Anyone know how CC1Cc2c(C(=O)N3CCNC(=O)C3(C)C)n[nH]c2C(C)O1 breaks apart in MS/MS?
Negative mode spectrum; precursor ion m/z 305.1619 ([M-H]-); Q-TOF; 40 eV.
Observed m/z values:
107.062 60 C6H7N2-
132.057 100 C7H6N3-
151.088 7 C8H11N2O-
153.067 3 C7H9N2O2-
153.070 6
176.083 29 C9H10N3O-
200.119 8 C12H14N3-
217.108 7 C11H13N4O-
218.128 3 C12H16N3O-
228.102 25
243.125 39 C13H15N4O-
261.136 22 C13H17N4O2-
